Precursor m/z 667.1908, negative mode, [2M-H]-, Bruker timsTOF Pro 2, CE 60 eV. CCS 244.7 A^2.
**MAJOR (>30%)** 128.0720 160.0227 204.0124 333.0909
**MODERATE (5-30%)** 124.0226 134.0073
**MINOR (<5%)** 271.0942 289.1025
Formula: C16H18N2O4S
Rdbe: 9
Smiles: CC1(C(=O)O)CCN(C(=O)CC2Sc3ccccc3NC2=O)C1
